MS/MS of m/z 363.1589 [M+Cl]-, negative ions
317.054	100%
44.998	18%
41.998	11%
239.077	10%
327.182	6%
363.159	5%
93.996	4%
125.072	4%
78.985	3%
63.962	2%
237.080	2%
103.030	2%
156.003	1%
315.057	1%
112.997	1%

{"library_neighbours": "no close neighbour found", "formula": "C18H24N4O2", "fragments": "327.182 C18H23N4O2-; 125.072 C6H9N2O-; 41.998 CNO-", "neutral_losses": "ClH (hydrogen chloride) to 327.182", "diagnostic_ions": "41.998 = cyanate", "smiles": "CCC(C)C(=O)N1CCCC(C(=O)NCc2ccnc(C#N)c2)C1", "instrument": "Orbitrap ID-X", "collision_energy": "NCE 15/20/60 merged"}
